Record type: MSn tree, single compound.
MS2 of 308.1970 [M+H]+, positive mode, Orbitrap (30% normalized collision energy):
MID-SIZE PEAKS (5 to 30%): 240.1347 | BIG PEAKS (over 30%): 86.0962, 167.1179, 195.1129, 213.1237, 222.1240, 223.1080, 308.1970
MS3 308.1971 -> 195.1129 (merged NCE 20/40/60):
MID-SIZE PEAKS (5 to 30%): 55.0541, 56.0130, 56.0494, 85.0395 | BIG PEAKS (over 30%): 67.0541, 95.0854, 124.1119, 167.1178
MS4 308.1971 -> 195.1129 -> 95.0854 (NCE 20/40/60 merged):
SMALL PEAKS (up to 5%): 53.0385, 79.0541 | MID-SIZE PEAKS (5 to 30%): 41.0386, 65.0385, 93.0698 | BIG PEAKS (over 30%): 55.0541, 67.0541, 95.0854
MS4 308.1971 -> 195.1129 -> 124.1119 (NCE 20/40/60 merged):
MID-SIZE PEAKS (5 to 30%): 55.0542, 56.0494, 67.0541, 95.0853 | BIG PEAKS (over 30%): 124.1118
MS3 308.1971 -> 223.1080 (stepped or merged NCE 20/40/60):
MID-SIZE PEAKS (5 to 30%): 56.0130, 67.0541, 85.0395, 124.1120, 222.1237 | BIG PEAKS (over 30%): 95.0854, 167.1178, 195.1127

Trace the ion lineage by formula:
C16H26N3O3+ -(C6H11NO)-> C10H15N2O2+ -(C3H4N2O2)-> C7H11+
C16H26N3O3+ -(C6H11NO)-> C10H15N2O2+ -(C2HNO2)-> C8H14N+
C16H26N3O3+ -(C5H11N)-> C11H15N2O3+
- Provide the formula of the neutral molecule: C16H25N3O3
- Structure, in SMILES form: CC1CCCCC12NC(=O)N(CC(=O)NC1CCCC1)C2=O
